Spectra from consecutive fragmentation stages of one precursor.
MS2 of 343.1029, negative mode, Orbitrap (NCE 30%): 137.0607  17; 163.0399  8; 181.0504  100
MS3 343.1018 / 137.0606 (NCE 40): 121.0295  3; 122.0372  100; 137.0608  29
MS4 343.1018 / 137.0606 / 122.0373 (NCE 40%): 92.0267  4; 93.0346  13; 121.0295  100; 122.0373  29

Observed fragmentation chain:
C15H19O9-, minus C7H10O7 gives C8H9O2-, minus CH3 gives C7H6O2-
What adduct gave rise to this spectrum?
[M-H]-
State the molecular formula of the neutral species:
C15H20O9
Based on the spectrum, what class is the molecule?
Organic oxygen compounds > Organooxygen compounds > Carbohydrates and carbohydrate conjugates
In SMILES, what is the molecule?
O=C(O)CCc1cccc(O)c1OC1OC(CO)C(O)C(O)C1O
